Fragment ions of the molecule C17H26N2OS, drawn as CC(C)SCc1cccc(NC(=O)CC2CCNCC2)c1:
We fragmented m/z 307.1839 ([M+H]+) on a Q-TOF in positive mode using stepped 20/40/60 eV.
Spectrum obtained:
S [over 30%]: 82.0660 [C5H8N+] 126.0919 [C7H12NO+] 307.1845 [C17H27N2OS+] | M [5 to 30%]: 80.0504 [C5H6N+] 83.0500 [C5H7O+] | W [up to 5%]: 67.0426 [C4H5N+] 98.0972 [C6H12N+] 106.0657 [C7H8N+] 107.0732 [C7H9N+] 108.0812 [C7H10N+] 182.1006 [C10H16NS+] 231.1502 [C14H19N2O+]
